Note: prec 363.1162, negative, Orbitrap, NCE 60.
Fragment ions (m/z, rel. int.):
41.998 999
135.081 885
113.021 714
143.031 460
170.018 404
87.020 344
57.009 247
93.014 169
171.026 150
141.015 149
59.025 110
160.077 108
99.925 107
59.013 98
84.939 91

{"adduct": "[M-H]-", "formula": "C18H18F2N2O4", "groups": "amide; phenol; alcohol; benzene ring; aryl fluoride", "smiles": "CCc1c(C(=O)NNC(=O)C(O)c2cc(F)cc(F)c2)ccc(O)c1C"}
